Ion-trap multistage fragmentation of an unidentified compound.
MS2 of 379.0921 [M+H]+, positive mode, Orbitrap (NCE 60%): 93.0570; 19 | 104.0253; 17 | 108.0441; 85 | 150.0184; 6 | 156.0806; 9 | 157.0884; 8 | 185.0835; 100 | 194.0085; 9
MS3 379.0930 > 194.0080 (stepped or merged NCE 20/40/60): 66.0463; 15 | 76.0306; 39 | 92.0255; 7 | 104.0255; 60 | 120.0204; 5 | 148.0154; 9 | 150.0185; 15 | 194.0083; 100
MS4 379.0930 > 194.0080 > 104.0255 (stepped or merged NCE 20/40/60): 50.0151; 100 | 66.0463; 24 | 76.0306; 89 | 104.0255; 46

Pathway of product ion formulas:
C20H15N2O6+ -(C12H11NO)-> C8H4NO5+ -(CNO4)-> C7H4O+
formula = C20H14N2O6
smiles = O=C(Nc1ccc(Oc2ccccc2)cc1)c1cccc([N+](=O)[O-])c1C(=O)O
